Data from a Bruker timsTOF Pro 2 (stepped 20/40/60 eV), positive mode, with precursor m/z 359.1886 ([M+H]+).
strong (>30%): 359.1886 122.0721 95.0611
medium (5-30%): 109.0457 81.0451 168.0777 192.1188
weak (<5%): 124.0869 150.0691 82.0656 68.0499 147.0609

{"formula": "C19H23FN4O2", "smiles": "CNc1nc(C)cc(C(=O)N2CCC(CO)(Cc3ccc(F)cc3)C2)n1"}
